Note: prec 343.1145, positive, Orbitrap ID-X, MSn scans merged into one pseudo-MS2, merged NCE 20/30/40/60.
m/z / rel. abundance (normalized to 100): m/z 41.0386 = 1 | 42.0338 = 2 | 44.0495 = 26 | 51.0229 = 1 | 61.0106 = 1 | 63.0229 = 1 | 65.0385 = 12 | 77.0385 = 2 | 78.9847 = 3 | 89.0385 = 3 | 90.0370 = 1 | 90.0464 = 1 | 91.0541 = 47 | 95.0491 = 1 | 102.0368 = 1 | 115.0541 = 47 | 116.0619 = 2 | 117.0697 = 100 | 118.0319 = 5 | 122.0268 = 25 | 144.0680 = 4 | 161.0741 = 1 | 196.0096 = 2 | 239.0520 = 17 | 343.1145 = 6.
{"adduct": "[M+H]+", "formula": "C15H22N2O3S2", "groups": "amide, sulfonamide, thioether, benzene ring", "smiles": "CN(CC(=O)N1CCSC(c2ccccc2)CC1)S(C)(=O)=O"}
